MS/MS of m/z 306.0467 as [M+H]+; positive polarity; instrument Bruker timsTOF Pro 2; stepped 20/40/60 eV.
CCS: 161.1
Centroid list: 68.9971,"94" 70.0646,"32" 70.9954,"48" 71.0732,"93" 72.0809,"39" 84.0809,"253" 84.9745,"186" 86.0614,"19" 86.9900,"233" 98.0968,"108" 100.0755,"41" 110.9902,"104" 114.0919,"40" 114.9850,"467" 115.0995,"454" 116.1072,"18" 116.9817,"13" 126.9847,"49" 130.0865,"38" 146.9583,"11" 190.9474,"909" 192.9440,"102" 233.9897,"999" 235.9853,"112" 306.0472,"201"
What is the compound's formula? C11H15NO5S2. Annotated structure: CC1OCCN(S(=O)(=O)c2ccc(C(=O)O)s2)C1C.
